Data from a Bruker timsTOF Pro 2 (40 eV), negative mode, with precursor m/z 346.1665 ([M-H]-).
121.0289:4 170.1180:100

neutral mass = 347.1733
candidate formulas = C19H25NO5 (+1.5 ppm), C13H26N5O4P (+4.4 ppm), C12H28ClF2N5S (+4.5 ppm); 41 CHNOPSFCl formulas within 10 ppm
formula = C19H25NO5
fragments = 170.1180 C9H16NO2-; 121.0289 C7H5O2-
rdbe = 8
name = 2-{1-[2-(2,3-dihydro-1,4-benzodioxin-6-yl)acetyl]piperidin-3-yl}-2-methylpropanoic acid
smiles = CC(C)(C(=O)O)C1CCCN(C(=O)Cc2ccc3c(c2)OCCO3)C1
